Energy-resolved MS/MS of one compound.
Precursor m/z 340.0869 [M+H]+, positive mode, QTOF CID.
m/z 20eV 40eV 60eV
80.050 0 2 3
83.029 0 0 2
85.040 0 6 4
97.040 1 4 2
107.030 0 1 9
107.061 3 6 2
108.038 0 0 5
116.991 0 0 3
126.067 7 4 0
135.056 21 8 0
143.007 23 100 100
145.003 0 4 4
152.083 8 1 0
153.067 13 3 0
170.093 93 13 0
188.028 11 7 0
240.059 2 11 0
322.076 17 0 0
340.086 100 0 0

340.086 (C15H16ClFN3O3+) dominates at low energy and 143.007 (C7H5ClF+) at high energy.
Q: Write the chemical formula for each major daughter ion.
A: 322.076 C15H14ClFN3O2+, 240.059 C12H12ClFNO+, 188.028 C8H8ClFNO+, 143.007 C7H5ClF+
Q: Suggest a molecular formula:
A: C15H15ClFN3O3
Q: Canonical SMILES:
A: O=C(Cc1ccc(F)cc1Cl)NC1COCC1Oc1cn[nH]c1
